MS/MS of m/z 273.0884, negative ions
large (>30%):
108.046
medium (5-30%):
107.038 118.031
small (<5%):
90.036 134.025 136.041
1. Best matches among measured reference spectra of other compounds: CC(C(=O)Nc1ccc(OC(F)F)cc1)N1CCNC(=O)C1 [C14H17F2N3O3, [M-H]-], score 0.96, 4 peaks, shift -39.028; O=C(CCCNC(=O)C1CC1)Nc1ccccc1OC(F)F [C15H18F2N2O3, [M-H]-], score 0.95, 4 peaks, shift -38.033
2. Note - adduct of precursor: [M-H]-
3. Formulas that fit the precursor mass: C14H14N2O4 (+1.2 ppm), C11H15FN2O5 (-3.0 ppm), C8H15N6O3P (+4.9 ppm), C13H17F2O2P (+8.2 ppm), C14H14F4O (-8.8 ppm); 33 CHNOPSFCl formulas within 10 ppm
4. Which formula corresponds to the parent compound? C14H14N2O4
5. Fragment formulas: 118.031 C7H4NO-, 108.046 C6H6NO-, 107.038 C6H5NO-
6. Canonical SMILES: CC(NC(=O)c1ccoc1)C(=O)Nc1ccccc1O
7. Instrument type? Bruker timsTOF Pro 2
8. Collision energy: 40 eV
9. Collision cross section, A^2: 163.2
